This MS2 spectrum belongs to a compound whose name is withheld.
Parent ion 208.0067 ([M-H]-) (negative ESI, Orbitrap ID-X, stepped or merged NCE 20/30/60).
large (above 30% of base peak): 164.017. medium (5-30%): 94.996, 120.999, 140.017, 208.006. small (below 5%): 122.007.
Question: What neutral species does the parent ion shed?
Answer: CO2 (carbon dioxide) to 164.017
Question: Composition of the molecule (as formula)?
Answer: C9H7NO3S
Question: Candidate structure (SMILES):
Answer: O=C1CSc2ccc(C(=O)O)cc2N1
